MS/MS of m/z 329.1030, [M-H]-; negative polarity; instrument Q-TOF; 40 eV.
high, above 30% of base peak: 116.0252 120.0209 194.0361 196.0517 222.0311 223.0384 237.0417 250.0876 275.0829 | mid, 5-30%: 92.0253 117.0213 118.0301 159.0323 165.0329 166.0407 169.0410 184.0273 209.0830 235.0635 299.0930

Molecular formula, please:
C19H14N4O2
What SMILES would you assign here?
N#Cc1cnc(Oc2cccc(C(=O)NCc3ccccc3)c2)cn1
